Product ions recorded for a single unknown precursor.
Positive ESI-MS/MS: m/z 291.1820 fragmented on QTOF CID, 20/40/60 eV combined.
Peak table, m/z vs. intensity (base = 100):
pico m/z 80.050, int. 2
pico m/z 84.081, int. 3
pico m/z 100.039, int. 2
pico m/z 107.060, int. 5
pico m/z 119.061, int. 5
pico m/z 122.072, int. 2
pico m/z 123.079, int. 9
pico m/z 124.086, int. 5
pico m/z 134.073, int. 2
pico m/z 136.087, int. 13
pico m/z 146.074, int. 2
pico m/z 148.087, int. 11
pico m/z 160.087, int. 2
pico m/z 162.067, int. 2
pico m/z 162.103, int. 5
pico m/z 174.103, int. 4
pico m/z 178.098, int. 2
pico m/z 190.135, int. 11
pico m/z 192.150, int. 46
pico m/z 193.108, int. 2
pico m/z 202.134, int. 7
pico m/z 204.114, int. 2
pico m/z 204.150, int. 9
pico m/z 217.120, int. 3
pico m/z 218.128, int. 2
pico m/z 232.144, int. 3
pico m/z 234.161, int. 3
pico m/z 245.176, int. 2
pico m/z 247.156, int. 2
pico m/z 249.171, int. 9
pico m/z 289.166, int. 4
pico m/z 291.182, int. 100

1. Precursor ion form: [M+H]+
2. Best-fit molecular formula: C15H22N4O2
3. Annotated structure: CC(=O)NCC(=O)Nc1cnc(N2CCCCC2)c(C)c1
